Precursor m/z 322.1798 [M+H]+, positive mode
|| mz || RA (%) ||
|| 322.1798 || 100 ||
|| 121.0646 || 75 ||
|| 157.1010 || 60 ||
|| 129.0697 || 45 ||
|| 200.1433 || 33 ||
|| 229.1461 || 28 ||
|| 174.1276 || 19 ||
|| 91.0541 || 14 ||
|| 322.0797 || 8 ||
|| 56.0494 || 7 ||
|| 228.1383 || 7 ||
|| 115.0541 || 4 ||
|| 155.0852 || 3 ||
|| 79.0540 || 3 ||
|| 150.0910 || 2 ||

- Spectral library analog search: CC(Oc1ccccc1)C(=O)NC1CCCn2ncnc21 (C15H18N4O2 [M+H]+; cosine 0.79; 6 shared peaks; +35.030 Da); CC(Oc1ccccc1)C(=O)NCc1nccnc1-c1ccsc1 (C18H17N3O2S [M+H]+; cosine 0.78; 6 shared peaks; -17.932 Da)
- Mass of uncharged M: 321.1729
- What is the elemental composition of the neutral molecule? C21H23NO2
- Canonical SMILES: CC(Oc1ccccc1)C(=O)N1CC2(CC(c3ccccc3)C2)C1
- Instrument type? Orbitrap ID-X
- Which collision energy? NCE 20
